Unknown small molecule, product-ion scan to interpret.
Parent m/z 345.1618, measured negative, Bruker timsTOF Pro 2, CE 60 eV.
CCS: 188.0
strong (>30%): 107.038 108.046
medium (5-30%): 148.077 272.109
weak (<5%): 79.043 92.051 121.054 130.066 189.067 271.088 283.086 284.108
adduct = [M-H]-
formula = C22H22N2O2
smiles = Cc1cc(=O)c(C(=O)N(C2CC2)C(C)c2ccc3ccccc3c2)c[nH]1
